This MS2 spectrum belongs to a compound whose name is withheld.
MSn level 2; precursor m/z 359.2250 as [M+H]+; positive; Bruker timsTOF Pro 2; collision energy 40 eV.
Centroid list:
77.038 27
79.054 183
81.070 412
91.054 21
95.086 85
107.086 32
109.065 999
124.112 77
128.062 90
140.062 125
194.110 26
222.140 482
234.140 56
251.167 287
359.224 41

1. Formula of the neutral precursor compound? C20H27FN4O
2. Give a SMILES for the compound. C1CN(C(=O)C2C3CCCC32)CCC12CCCN2c1ncnc(C)c1F
